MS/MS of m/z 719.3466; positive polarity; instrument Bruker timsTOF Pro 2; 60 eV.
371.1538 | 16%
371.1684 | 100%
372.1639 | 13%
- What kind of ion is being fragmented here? [2M+Na]+
- Provide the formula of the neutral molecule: C15H23F3N4O2
- The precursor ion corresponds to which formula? C30H46F6N8NaO4+
